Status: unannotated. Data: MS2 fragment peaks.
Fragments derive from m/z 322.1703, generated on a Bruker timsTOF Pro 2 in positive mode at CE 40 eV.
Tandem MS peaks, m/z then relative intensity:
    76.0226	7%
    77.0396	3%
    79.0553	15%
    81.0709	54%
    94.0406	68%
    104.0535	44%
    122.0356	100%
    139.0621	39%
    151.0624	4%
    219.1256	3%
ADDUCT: [M+H]+
NEUTRAL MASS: 321.1623
FORMULA: C15H23N5OS
RDBE: 7
SMILES: Nc1nccnc1C(=O)NCC1(N2CCSCC2)CCCC1
NAME: 3-amino-N-{[1-(thiomorpholin-4-yl)cyclopentyl]methyl}pyrazine-2-carboxamide
